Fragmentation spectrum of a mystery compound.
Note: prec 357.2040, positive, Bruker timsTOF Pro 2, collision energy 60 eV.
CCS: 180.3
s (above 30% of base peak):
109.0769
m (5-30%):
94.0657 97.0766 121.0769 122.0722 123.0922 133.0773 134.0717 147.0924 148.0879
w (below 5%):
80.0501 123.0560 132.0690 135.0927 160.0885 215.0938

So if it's [M+H]+, the molecule itself is 357.2040 - 1.0073 = 356.1967 Da.
Formula: C18H24N6O2, +1.8 ppm, RDBE 10 (one of 49 candidates at 10 ppm).
Proposed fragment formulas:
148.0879 C8H10N3+, loss of C10H15N3O2
134.0717 C7H8N3+, loss of C11H17N3O2
133.0773 C8H9N2+, loss of C10H16N4O2
123.0922 C7H11N2+, loss of C11H14N4O2
122.0722 C6H8N3+, loss of C12H17N3O2
121.0769 C7H9N2+, loss of C11H16N4O2
109.0769 C6H9N2+, loss of C12H16N4O2
97.0766 C5H9N2+, loss of C13H16N4O2
94.0657 C6H8N+, loss of C12H17N5O2
All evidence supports C18H24N6O2 with the connectivity Cc1c(-c2cc(CNC3CCOC3c3cnn(C)c3C)on2)cnn1C.
